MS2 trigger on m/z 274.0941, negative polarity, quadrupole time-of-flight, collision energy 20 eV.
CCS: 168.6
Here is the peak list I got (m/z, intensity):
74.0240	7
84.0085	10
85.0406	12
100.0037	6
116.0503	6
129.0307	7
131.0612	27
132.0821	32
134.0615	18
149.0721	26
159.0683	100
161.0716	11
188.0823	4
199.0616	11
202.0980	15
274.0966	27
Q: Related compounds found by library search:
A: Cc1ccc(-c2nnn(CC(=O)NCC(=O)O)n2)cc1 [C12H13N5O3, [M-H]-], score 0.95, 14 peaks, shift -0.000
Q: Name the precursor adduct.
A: [M-H]-
Q: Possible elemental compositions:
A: C12H21NO2S2 (0.0 ppm), C12H13N5O3 (-1.7 ppm), C9H14FN5O4 (-5.8 ppm), C10H18N3O4P (-7.7 ppm); 22 CHNOPSFCl formulas within 10 ppm
Q: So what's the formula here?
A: C12H13N5O3
Q: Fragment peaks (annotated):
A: 199.0616 C10H7N4O-; 159.0683 C8H7N4-; 84.0085 C3H2NO2-
Q: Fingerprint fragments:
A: 74.0240 = glycinate
Q: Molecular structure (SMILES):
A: O=C(Cn1nnc(-c2ccccc2C)n1)NCC(=O)O
